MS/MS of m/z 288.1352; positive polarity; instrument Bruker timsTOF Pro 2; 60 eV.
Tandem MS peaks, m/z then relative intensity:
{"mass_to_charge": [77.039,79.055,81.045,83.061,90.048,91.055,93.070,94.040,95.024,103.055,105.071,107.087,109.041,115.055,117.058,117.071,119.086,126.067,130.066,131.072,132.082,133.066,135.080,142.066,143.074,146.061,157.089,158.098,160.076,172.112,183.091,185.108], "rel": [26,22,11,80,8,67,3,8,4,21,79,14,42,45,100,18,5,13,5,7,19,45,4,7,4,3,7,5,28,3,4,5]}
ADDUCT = [M+H]+
NEUTRAL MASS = 287.1270
PRECURSOR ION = C15H18N3O3+
FRAGMENTS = 160.076 C10H10NO+, 133.066 C9H9O+, 117.058 C8H7N+, 115.055 C9H7+, 109.041 C5H5N2O+, 105.071 C8H9+, 91.055 C7H7+, 83.061 C4H7N2+
FORMULA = C15H17N3O3
GROUPS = carboxylic acid, amide, benzene ring, pyrazole
SMILES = Cc1cccc(C(NC(=O)c2ccnn2C)C(=O)O)c1C
NAME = 2-(2,3-dimethylphenyl)-2-[(1-methyl-1H-pyrazol-5-yl)formamido]acetic acid
